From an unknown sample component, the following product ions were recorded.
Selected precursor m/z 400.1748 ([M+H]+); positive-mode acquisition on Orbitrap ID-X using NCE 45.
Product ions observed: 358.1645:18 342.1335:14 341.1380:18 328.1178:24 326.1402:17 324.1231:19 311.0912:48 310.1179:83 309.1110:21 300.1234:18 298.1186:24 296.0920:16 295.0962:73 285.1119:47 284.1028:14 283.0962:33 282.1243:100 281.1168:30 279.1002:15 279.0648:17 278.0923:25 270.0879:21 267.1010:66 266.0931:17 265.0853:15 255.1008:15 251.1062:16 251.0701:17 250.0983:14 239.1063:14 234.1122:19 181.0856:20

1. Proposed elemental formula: C22H25NO6
2. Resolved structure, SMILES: COc1cc2c(c(OC)c1OC)-c1ccc(OC)c(=O)cc1C(NC(C)=O)CC2
3. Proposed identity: colchicine
